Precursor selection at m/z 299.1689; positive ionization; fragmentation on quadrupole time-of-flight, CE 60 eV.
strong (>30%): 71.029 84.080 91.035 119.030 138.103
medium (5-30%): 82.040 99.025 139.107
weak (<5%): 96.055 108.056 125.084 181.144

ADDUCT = [M+H]+
FORMULA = C14H20F2N4O
SMILES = CC(C)(C)c1nnc2n1CCN(C(=O)C1CC1C(F)F)C2
